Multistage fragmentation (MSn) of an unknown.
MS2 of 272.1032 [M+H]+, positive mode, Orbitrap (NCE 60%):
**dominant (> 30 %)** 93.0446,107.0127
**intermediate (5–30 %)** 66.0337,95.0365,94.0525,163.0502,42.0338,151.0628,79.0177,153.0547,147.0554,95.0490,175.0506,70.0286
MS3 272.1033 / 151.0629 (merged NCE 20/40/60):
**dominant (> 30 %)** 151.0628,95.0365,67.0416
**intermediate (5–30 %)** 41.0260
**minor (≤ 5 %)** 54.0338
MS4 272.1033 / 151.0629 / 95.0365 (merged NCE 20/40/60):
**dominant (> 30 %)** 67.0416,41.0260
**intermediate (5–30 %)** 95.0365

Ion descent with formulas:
C14H14N3O3+, minus C6H5N2O gives C8H9NO2+, minus C3H4O gives C5H5NO+
{"formula": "C14H13N3O3", "smiles": "Cc1nccc(C(=O)Nc2ccc3c(c2)OCCO3)n1"}
